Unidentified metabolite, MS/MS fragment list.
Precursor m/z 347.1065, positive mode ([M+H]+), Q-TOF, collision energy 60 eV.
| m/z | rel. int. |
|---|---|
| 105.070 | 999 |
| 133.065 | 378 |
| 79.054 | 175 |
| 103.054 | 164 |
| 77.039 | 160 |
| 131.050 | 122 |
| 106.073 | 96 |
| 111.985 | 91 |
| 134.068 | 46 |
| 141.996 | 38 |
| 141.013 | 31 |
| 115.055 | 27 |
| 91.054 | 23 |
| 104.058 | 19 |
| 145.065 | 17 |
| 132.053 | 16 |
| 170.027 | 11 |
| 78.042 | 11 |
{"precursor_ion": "C17H19N2O4S+", "fragments": "133.065 C9H9O+, 105.070 C8H9+, 79.054 C6H7+", "diagnostic_ions": "91.054 = benzyl/tropylium, 77.039 = phenyl", "formula": "C17H18N2O4S", "rdbe": "10", "smiles": "CCOC(=O)c1csc(CNC(=O)C2CCOc3ccccc32)n1"}
